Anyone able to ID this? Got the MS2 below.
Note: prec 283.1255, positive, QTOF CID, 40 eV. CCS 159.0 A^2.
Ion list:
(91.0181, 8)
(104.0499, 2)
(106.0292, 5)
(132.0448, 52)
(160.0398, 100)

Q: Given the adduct [M+H]+, what is the neutral mass? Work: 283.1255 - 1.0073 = 282.1182 Da.
Mass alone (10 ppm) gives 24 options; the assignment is C14H16F2N2O2, error +0.8 ppm, RDBE 7.
Interpreting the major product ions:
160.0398 C9H6NO2+, loss of C5H11F2N
132.0448 C8H6NO+, loss of C6H11F2NO
Candidate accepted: Cc1nc2c(C(=O)N(CC(F)F)C(C)C)cccc2o1, C14H16F2N2O2.
